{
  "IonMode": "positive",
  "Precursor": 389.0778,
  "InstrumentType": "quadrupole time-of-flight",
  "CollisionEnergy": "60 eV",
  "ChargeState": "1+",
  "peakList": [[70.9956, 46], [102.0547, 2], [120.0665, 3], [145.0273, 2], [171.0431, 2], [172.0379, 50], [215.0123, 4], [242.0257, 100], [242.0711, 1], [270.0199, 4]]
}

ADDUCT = [M+H]+
FORMULA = C16H15F3N2O4S
SMILES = COC(=O)C(O)CNC(=O)Cc1csc(-c2cccc(C(F)(F)F)c2)n1
